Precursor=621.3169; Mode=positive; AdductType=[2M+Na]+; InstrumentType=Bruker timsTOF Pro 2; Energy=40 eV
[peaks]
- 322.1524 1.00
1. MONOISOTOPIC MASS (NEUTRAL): 299.1634
2. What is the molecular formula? C17H21N3O2
3. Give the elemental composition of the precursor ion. C34H42N6NaO4+
4. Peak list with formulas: 322.1524 C17H21N3NaO2+
5. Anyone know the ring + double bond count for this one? 9
